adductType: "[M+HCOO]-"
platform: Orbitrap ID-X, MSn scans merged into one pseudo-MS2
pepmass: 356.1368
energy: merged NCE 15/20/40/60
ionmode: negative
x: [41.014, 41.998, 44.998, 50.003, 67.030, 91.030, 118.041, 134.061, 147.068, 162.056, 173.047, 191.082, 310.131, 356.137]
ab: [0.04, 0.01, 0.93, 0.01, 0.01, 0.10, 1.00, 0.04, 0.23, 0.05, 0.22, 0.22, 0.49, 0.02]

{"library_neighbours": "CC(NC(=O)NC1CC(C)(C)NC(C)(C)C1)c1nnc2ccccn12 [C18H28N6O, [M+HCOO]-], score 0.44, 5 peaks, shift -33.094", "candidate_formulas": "C16H17N5O2 (+1.2 ppm), C8H18F5N5O2 (+1.7 ppm), C13H18FN5O3 (-2.5 ppm), C16H25NOS2 (+2.7 ppm), C15H22ClN3O2 (-4.7 ppm); 13 CHNOPSFCl formulas within 5 ppm", "formula": "C16H17N5O2", "neutral_losses": "CH2O2 (formic acid from the adduct) to 310.131", "groups": "methoxy, urea, benzene ring, pyridine", "smiles": "COc1ccc(CNC(=O)NCc2nnc3ccccn23)cc1"}
